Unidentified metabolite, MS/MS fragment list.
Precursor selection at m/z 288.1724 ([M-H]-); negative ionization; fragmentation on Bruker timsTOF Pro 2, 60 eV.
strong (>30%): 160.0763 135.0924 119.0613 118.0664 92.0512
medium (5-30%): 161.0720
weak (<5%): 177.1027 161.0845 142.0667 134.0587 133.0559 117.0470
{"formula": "C16H23N3O2", "groups": "amide, urea, benzene ring", "smiles": "CC(=O)Nc1cccc(C(C)NC(=O)NCC2CCC2)c1"}
